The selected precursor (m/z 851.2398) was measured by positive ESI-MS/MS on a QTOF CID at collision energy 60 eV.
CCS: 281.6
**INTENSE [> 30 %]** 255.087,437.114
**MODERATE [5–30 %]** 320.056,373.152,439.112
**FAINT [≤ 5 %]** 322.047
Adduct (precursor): [2M+Na]+. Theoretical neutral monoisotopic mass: 414.1249. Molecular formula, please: C21H22N2O5S. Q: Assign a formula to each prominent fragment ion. 320.056 C13H15NNaO5S+. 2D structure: O=C(OCC(=O)N1CCCC1)c1cccc(S(=O)(=O)N2CCc3ccccc32)c1.
